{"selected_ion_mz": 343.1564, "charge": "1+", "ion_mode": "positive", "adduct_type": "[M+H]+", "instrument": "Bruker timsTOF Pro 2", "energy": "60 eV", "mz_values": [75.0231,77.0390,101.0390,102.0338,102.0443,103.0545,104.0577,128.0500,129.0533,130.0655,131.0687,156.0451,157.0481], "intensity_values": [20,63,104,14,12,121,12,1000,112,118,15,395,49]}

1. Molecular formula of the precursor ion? C21H19N4O+
2. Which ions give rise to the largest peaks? 156.0451 C10H6NO+; 130.0655 C9H8N+; 128.0500 C9H6N+; 77.0390 C6H5+
3. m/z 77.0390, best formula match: C6H5+
4. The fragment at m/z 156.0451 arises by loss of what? C11H13N3
5. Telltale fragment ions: 77.0390 = phenyl
6. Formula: C21H18N4O
7. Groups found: amide, benzene ring, pyridine, imidazole
8. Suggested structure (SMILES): Cc1nccn1-c1ccccc1CNC(=O)c1cccc2cccnc12
9. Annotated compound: N-{[2-(2-methyl-1H-imidazol-1-yl)phenyl]methyl}quinoline-8-carboxamide
